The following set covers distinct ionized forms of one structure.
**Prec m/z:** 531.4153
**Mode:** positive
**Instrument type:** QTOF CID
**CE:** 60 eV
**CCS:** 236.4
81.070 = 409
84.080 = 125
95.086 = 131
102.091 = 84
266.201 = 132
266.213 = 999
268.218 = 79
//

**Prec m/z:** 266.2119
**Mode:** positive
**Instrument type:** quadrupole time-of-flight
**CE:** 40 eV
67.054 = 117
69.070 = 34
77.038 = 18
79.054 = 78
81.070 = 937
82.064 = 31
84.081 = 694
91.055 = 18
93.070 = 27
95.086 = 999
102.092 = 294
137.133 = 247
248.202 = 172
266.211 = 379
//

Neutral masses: 265.2040 from 531.4153 as [2M+H]+, 265.2046 from 266.2119 as [M+H]+.
Question: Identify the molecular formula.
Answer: C16H27NO2
Question: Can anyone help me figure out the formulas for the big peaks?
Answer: from the [2M+H]+ precursor, 266.213 C16H28NO2+, 102.091 C5H12NO+, 95.086 C7H11+, 84.080 C5H10N+, 81.070 C6H9+
Question: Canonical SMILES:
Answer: C1CCC2CCC(C(=O)N3CC(C)C(O)C3)CC2C1
Question: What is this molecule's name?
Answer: 1-(decahydronaphthalene-2-carbonyl)-4-methylpyrrolidin-3-ol
